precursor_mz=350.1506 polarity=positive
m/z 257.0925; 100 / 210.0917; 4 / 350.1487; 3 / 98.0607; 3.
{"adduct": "[M+H]+", "candidate_formulas": "C20H19N3O3 (+2.0 ppm), C13H27F3NO2PS (-5.4 ppm), C10H25FN3O7P (+5.5 ppm); 64 CHNOPSFCl formulas within 10 ppm", "formula": "C20H19N3O3", "fragments": "257.0925 C14H13N2O3+; 210.0917 C14H12NO+", "smiles": "Cc1nc(C)c(C(=O)NCc2cccc(C(=O)Nc3ccccc3)c2)o1", "instrument": "Bruker timsTOF Pro 2", "collision_energy": "20 eV", "ccs": "186.8"}
